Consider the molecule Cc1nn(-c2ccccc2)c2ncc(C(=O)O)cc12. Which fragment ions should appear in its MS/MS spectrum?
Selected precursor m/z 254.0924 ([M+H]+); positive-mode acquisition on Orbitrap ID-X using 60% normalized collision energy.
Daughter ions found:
++, 5–30 %: 63.0228; 115.0541; 140.0493; 167.0602; 185.0708; 192.0680 [C13H8N2+]; 237.0657 [C14H9N2O2+]
+++, > 30 %: 168.0681; 169.0759; 191.0602 [C13H7N2+]; 193.0759 [C13H9N2+]; 209.0709
